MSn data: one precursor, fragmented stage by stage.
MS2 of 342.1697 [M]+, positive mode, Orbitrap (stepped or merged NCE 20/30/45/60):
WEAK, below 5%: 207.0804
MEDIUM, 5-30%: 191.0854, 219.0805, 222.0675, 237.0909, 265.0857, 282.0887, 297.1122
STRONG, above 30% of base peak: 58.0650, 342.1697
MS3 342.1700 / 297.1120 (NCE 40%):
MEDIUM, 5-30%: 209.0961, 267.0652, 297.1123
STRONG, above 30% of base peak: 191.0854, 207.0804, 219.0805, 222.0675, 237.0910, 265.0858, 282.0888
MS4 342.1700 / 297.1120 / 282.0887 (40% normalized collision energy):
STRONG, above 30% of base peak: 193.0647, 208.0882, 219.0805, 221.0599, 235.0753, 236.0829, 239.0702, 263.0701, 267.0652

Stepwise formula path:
C20H24NO4+, minus C2H7N gives C18H17O4+, minus CH3 gives C17H14O4+
formula	C20H24NO4+
smiles	C1C[N+](C)(C)C2Cc3ccc(OC)c(O)c3-c3c(O)c(OC)cc1c32
name	Magnoflorine
